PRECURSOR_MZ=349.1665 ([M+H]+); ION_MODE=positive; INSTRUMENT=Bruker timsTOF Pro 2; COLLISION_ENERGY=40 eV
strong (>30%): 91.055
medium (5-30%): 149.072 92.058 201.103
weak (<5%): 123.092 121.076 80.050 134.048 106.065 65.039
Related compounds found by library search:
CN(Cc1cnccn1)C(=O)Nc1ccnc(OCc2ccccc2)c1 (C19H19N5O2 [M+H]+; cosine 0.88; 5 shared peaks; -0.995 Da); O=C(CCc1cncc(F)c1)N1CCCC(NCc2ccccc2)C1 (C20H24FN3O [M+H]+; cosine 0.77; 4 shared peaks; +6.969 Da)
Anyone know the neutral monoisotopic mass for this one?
348.1586
From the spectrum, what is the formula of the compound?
C20H20N4O2
What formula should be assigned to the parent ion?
C20H21N4O2+
Inferred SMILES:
c1ccccc1Cn1cccc(NC(=O)NC(C)c2ccncc2)c1=O
